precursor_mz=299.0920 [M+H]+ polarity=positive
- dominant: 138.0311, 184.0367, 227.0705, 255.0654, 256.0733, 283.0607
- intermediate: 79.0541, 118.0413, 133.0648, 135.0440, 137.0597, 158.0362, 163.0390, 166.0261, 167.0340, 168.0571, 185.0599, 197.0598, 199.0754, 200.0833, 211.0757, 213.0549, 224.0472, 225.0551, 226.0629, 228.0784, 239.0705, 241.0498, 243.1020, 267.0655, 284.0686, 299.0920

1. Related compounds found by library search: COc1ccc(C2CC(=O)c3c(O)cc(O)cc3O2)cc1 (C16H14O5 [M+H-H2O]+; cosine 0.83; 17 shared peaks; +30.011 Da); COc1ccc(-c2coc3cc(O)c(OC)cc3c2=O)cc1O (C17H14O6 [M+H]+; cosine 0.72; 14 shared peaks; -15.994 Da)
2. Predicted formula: C17H14O5
3. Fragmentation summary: 284.0686 C16H12O5+, 283.0607 C16H11O5+, 267.0655 C16H11O4+, 256.0733 C15H12O4+, 255.0654 C15H11O4+, 227.0705 C14H11O3+, 163.0390 C9H7O3+, 158.0362 C10H6O2+
4. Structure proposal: c1(OC)cc(O)c2c(=O)c(-c3ccc(OC)cc3)coc2c1
5. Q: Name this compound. 5-Hydroxy-4',7-dimethoxyisoflavone
6. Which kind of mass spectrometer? Orbitrap ID-X
7. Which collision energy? 60% (normalized)
